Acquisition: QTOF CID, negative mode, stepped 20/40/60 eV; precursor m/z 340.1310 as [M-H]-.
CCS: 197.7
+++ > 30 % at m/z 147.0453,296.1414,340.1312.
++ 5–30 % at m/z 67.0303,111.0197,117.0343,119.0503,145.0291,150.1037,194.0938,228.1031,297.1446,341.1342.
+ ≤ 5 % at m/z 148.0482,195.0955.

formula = C18H19N3O4
name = 1-[1-(2,3-dihydro-1-benzofuran-3-carbonyl)piperidin-4-yl]-1H-pyrazole-4-carboxylic acid
smiles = c1c(C(=O)O)cnn1C1CCN(C(=O)C2COc3ccccc32)CC1
